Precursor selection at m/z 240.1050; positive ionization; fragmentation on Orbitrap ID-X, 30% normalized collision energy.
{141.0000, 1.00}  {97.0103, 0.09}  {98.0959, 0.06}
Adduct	[M+H]+
Formula	C12H17NO2S
Smiles	CC1CCCCN1Cc1ccc(C(=O)O)s1
